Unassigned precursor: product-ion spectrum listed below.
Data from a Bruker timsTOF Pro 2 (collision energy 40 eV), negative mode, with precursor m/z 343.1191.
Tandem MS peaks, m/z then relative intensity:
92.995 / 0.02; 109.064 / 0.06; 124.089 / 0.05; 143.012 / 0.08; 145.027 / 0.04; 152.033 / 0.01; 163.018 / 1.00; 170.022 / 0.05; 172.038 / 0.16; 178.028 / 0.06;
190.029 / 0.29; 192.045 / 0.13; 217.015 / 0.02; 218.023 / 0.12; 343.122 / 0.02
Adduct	[M-H]-
Neutral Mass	344.1260
Precursor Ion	C15H15F4N4O-
Formula	C15H16F4N4O
Rdbe	8
Groups	amide, aniline nitrogen, benzene ring, pyrazole, trifluoromethyl, aryl fluoride
Smiles	n1(C)nc(C)c(NC(=O)CNc2ccc(F)c(C(F)(F)F)c2)c1C
Name	2-{[4-fluoro-3-(trifluoromethyl)phenyl]amino}-N-(1,3,5-trimethyl-1H-pyrazol-4-yl)acetamide
